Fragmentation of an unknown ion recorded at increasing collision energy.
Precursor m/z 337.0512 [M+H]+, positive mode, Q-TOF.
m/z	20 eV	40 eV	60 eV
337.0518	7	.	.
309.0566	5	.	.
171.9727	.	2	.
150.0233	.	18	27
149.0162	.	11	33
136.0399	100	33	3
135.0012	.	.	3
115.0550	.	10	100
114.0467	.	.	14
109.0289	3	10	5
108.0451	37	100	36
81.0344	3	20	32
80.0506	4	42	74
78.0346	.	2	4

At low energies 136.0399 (C7H6NO2+) dominates the spectrum; 115.0550 (C9H7+) does so at high energies.
- Chemical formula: C16H14Cl2N2O2
- Which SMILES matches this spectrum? O=C(NC1(c2ccc(Cl)c(Cl)c2)CC1)c1ocnc1C1CC1
